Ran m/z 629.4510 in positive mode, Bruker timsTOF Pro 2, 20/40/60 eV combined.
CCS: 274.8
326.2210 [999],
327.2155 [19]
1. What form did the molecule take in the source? [2M+Na]+
2. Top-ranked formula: C18H29N3O
3. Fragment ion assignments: 326.2210 C18H29N3NaO+
